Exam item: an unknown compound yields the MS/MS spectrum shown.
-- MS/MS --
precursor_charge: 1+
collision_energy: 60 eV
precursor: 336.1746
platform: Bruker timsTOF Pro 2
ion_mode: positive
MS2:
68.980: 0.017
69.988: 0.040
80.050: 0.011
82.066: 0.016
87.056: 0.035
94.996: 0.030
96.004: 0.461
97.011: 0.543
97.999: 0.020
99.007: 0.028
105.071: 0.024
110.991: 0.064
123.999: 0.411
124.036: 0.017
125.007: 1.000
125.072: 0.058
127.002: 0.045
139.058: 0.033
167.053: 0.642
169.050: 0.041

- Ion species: [M+H]+
- Which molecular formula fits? C17H25N3O2S
- Top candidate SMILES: CC(C)Cc1ccc(C(=O)N2CCC(N3CCNC3=O)CC2)s1
